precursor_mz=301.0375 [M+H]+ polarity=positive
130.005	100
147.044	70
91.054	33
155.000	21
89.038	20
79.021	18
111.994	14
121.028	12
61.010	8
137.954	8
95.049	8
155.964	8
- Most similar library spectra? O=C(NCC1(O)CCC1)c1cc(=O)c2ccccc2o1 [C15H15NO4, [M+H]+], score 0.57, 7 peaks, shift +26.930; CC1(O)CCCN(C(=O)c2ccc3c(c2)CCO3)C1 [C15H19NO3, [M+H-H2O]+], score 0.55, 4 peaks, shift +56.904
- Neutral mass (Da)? 300.0302
- Which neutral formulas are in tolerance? C15H9ClN2O3 (+0.2 ppm), C12H13Cl2F3O (+2.2 ppm), C11H10FN2O5P (-3.0 ppm), C9H10ClN6O2P (+3.6 ppm); 33 CHNOPSFCl formulas within 5 ppm
- What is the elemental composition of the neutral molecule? C15H9ClN2O3
- Annotated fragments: 155.000 C6H4ClN2O+, 147.044 C9H7O2+, 111.994 C5H3ClN+
- What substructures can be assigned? amide; benzene ring; pyridine; aryl chloride
- Common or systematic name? N-(5-chloro-2-pyridinyl)-4-oxo-4H-chromene-2-carboxamide
- Resolved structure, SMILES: O=C(Nc1ccc(Cl)cn1)c1cc(=O)c2ccccc2o1
- Which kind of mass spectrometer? Orbitrap ID-X
- CE: NCE 60
